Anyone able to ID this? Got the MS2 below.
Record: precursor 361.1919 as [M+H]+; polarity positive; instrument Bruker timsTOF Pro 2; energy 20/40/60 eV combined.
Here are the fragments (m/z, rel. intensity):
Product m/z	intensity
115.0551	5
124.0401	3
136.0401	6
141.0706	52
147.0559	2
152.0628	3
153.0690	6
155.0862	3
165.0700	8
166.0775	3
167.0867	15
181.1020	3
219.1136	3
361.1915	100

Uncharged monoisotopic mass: 360.1838. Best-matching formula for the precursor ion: C23H25N2O2+. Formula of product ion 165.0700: C13H9+. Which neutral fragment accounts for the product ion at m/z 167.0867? C10H14N2O2. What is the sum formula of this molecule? C23H24N2O2. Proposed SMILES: CC1(Cc2cccc3ccccc23)CCCN1Cc1ncccc1C(=O)O.
